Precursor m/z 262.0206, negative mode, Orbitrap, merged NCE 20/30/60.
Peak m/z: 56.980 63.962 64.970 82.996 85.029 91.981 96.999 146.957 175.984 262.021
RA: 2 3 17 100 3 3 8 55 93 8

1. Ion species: [M-H]-
2. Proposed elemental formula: C9H13NO4S2
3. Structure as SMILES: CN(C(C)(C)C(=O)O)S(=O)(=O)c1cccs1
